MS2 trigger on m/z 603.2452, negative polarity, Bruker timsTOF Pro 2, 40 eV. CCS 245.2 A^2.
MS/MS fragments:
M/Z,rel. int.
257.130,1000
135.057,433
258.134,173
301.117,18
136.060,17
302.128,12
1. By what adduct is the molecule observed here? [2M-H]-
2. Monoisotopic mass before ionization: 302.1267
3. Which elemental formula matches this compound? C16H18N2O4
4. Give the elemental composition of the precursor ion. C32H35N4O8-
5. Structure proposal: NC(=O)c1cccc(NC(=O)C2(C(=O)O)CC3(CCC3)C2)c1
